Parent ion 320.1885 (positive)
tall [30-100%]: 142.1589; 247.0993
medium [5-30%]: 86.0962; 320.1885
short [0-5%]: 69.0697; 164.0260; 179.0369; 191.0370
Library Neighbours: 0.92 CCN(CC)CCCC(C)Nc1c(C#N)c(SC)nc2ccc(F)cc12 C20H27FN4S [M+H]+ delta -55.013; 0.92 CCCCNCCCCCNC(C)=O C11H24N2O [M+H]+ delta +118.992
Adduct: [M+H]+
Candidate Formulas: C18H26ClN3 (-0.9 ppm), C15H29NO4S (-1.6 ppm), C13H23F2N5O2 (-2.4 ppm); 9 CHNOPSFCl formulas within 5 ppm
Formula: C18H26ClN3
Class: Organoheterocyclic compounds > Quinolines and derivatives > Aminoquinolines and derivatives
Smiles: CCN(CC)CCCC(C)Nc1ccnc2cc(Cl)ccc12
Name: Chloroquine
Instrument: Orbitrap ID-X
Collision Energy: NCE 30
